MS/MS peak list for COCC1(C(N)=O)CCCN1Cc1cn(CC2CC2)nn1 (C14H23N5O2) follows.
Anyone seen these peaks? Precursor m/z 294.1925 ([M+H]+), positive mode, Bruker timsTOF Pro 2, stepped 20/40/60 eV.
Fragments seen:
77.039 5
79.055 8 C6H7+
80.051 4 C5H6N+
82.066 8 C5H8N+
93.058 5 C6H7N+
108.081 6 C7H10N+
114.092 28 C6H12NO+
159.113 4 C7H15N2O2+
249.172 100 C13H21N4O+
262.167 5 C13H20N5O+
266.187 4
294.193 13 C14H24N5O2+
